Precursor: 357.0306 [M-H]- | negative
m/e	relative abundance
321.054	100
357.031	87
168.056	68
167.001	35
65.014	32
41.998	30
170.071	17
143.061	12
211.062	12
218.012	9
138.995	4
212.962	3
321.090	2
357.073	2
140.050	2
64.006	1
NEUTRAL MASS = 358.0388
CANDIDATE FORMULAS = C17H12Cl2N4O (-2.6 ppm), C14H12ClFN2O6 (+3.0 ppm), C17H17Cl2FOS (+4.9 ppm); 82 CHNOPSFCl formulas within 5 ppm
FORMULA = C17H12Cl2N4O
FRAGMENTS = 321.054 C17H10ClN4O-, 211.062 C11H7N4O-, 170.071 C10H8N3-, 168.056 C10H6N3-, 143.061 C9H7N2-, 138.995 C7H4ClO-, 65.014 C3HN2-, 41.998 CNO-
SMILES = O=C(NN=Cc1cn[nH]c1-c1ccccc1)c1ccc(Cl)cc1Cl
NAME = 2,4-dichloro-N'-[(3-phenyl-1H-pyrazol-4-yl)methylene]benzohydrazide
INSTRUMENT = Orbitrap ID-X
COLLISION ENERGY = stepped or merged NCE 20/30/60
